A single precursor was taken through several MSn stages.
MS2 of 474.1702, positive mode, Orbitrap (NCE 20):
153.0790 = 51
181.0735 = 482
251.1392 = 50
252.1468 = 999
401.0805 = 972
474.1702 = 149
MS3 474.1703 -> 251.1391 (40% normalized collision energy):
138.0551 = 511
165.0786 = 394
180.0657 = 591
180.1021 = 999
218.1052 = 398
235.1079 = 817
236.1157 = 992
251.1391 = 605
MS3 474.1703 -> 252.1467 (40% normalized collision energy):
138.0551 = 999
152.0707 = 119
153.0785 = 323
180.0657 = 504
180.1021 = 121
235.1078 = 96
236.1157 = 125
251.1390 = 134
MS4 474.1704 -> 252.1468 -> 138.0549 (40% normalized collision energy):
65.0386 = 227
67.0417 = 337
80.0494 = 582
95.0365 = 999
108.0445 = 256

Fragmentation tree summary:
C23H28N3O6S+ -(C10H9NO3S)-> C13H19N2O3+
C23H28N3O6S+ -(C10H8NO3S)-> C13H20N2O3+
Adduct: [M+H]+
Formula: C23H27N3O6S
Smiles: CCN(CC)C(=O)c1cc(NS(=O)(=O)c2ccc3[nH]c(=O)cc(C)c3c2)c(OC)c(OC)c1
